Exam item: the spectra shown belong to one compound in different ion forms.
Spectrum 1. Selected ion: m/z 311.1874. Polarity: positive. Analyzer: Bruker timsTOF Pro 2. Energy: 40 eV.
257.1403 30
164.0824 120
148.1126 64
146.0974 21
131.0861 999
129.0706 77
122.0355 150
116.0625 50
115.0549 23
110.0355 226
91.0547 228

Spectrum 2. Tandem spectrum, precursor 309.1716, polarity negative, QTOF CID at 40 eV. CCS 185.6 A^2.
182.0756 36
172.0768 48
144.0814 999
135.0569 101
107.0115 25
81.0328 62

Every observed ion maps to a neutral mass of 310.1801 from 311.1874 as [M+H]+; 310.1789 from 309.1716 as [M-H]-.
Question: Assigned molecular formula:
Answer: C18H22N4O
Question: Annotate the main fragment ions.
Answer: from the [M+H]+ precursor, 164.0824 C8H10N3O+; 131.0861 C10H11+; 122.0355 C5H4N3O+; 110.0355 C4H4N3O+; 91.0547 C7H7+
Question: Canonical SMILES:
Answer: CCC1c2ccccc2CN1C(=O)Nc1cnn(CC2CC2)c1
